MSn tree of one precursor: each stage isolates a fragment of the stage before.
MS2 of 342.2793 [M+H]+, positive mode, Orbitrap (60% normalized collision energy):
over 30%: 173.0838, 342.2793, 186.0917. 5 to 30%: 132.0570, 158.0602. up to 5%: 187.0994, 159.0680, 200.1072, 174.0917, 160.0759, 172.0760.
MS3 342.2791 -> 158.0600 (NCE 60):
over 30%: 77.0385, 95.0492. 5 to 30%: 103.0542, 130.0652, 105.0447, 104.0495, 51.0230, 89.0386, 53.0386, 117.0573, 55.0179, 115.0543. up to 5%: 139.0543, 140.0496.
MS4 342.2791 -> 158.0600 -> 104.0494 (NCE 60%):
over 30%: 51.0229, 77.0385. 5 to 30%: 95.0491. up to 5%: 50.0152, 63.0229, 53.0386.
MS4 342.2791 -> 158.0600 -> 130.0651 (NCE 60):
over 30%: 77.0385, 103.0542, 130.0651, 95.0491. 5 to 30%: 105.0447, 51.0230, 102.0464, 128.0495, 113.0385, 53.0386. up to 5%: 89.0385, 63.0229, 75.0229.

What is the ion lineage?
C23H36NO+ -(C13H28)-> C10H8NO+ -(C3H2O)-> C7H6N+
C23H36NO+ -(C13H28)-> C10H8NO+ -(CO)-> C9H8N+
Question: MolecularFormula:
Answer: C23H35NO
Question: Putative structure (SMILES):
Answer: CCCCCCCCCCCCCc1cc(=O)c2ccccc2n1C
Question: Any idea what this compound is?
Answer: Dihydroevocarpine
